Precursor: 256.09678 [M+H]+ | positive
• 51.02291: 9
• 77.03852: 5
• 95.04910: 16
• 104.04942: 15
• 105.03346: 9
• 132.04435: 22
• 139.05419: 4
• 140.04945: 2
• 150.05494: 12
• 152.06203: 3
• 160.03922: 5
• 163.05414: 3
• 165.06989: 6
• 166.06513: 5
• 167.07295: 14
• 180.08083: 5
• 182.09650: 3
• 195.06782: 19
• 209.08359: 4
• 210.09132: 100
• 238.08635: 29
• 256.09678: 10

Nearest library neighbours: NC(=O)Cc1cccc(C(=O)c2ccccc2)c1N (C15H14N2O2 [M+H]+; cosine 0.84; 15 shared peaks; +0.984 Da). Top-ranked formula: C15H13NO3. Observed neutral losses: H2O (water) to 238.08635, CH2O2 (formic acid (or H2O + CO)) to 210.09132. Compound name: Amfenac. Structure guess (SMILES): C(=O)(c1ccccc1)c1cccc(CC(=O)O)c1N. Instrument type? Orbitrap ID-X, MSn scans merged into one pseudo-MS2. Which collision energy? stepped or merged NCE 20/30/40/60.
